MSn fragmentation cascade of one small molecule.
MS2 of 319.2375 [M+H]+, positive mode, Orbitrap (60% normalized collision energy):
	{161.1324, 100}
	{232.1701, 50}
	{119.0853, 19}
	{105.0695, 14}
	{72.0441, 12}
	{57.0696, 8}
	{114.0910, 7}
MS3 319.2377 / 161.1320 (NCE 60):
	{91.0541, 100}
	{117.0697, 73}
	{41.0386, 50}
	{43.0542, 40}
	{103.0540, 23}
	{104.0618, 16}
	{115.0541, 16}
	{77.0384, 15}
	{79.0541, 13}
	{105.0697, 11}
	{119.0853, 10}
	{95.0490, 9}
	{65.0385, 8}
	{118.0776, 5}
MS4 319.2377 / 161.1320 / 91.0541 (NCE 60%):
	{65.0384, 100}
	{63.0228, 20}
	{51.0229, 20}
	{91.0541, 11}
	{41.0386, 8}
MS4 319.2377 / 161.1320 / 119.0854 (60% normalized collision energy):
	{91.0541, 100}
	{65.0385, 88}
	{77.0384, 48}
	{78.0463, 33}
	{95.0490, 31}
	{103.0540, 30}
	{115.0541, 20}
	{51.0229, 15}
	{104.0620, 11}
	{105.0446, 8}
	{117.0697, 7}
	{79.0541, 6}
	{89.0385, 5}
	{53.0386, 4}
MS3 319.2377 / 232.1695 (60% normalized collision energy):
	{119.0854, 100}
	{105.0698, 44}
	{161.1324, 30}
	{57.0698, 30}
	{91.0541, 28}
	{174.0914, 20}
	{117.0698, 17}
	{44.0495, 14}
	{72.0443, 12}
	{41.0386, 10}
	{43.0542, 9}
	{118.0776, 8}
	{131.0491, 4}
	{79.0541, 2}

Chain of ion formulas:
C19H31N2O2+, minus C7H14N2O2 gives C12H17+, minus C5H10 gives C7H7+
C19H31N2O2+, minus C7H14N2O2 gives C12H17+, minus C3H6 gives C9H11+
C19H31N2O2+, minus C4H9NO gives C15H22NO+
Formula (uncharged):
C19H30N2O2
Compound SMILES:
CC(C)Cc1ccc(C(C)C(=O)NCCN2CCOCC2)cc1
